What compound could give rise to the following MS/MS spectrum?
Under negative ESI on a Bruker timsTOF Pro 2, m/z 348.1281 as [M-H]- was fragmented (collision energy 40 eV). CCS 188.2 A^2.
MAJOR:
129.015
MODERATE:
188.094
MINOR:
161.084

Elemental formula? C16H17F2N5O2. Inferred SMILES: CCc1cc(NCC(O)COc2ccc(F)c(F)c2)n2ncnc2n1. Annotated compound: 1-(3,4-difluorophenoxy)-3-({5-ethyl-[1,2,4]triazolo[1,5-a]pyrimidin-7-yl}amino)propan-2-ol.
